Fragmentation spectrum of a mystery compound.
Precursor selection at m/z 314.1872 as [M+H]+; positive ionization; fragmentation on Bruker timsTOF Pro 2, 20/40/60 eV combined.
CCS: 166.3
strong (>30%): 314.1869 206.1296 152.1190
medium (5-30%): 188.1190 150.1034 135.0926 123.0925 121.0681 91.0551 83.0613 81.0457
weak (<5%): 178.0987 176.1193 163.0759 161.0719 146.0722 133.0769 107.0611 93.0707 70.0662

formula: C18H23N3O2
smiles: Cc1ccc(OCCC(=O)N2CCCC(c3ccn[nH]3)C2)cc1
name: 3-(4-methylphenoxy)-1-[3-(1H-pyrazol-5-yl)piperidin-1-yl]propan-1-one
